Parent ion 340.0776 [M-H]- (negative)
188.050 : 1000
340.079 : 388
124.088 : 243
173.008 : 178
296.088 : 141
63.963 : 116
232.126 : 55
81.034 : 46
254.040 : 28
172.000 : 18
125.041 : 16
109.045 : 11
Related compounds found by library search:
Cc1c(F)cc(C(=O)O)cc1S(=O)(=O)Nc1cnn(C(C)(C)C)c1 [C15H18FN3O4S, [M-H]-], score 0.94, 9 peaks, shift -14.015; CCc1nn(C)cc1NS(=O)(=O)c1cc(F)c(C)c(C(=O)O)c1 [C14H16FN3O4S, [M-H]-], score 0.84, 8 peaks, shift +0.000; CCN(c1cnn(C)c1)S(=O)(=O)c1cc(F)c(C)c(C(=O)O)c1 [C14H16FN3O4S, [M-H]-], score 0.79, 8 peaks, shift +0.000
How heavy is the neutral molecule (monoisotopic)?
341.0846
Formula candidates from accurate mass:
C14H16FN3O4S (+0.9 ppm), C13H21ClFNO4S (-4.4 ppm), C8H19Cl2F2N5O3 (+4.6 ppm); 84 CHNOPSFCl formulas within 10 ppm
Chemical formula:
C14H16FN3O4S
Losses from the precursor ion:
CO2 (carbon dioxide) to 296.088
Sum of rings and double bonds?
8
Deduced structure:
CCCn1cc(NS(=O)(=O)c2cc(C(=O)O)cc(F)c2C)cn1
MS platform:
Bruker timsTOF Pro 2
CE:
stepped 20/40/60 eV
Collision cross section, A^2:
171.6
